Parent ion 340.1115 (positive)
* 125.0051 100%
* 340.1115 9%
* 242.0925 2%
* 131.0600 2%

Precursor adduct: [M+H]+. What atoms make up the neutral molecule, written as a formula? C18H17N3O2S. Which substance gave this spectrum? 5-[1-(3-METHYLTHIOPHENE-2-CARBONYL)PYRROLIDIN-3-YL]-3-PHENYL-1,2,4-OXADIAZOLE. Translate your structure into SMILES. Cc1ccsc1C(=O)N1CCC(c2nc(-c3ccccc3)no2)C1. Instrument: Orbitrap ID-X. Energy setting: NCE 20.
